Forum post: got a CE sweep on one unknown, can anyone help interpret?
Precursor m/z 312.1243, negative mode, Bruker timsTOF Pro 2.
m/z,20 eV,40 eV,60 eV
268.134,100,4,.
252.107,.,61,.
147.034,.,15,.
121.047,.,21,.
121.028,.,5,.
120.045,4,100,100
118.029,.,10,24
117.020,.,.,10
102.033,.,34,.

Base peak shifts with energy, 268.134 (C17H18NO2-) first, then 120.045 (C7H6NO-) at the top of the ramp.
{"adduct": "[M-H]-", "fragments": "268.134 C17H18NO2-; 252.107 C16H14NO2-; 147.034 C8H5NO2-; 120.045 C7H6NO-; 118.029 C7H4NO-", "formula": "C18H19NO4", "smiles": "c1(OC)ccc(C(NC(=O)c2cc(C)ccc2C)C(=O)O)cc1", "name": "2-[(2,5-dimethylphenyl)formamido]-2-(4-methoxyphenyl)acetic acid"}
